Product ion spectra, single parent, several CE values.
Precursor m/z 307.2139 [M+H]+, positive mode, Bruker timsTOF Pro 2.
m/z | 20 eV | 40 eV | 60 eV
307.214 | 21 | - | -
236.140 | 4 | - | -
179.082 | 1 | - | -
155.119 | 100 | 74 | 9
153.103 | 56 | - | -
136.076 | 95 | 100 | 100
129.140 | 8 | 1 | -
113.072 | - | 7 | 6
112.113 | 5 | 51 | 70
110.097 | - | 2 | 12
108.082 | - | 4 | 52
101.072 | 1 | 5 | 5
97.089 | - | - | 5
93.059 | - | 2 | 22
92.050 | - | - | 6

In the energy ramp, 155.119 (C8H15N2O+) starts as the base peak and 136.076 (C8H10NO+) ends as it.
Fragments	155.119 C8H15N2O+; 153.103 C8H13N2O+; 136.076 C8H10NO+; 112.113 C7H14N+; 110.097 C7H12N+; 108.082 C7H10N+; 93.059 C6H7N+
Formula	C16H26N4O2
Smiles	Cc1cc(C)c(CNC(=O)NC(C)CN2CCCC2)c(=O)[nH]1
Name	1-[(4,6-dimethyl-2-oxo-1,2-dihydropyridin-3-yl)methyl]-3-[1-(pyrrolidin-1-yl)propan-2-yl]urea
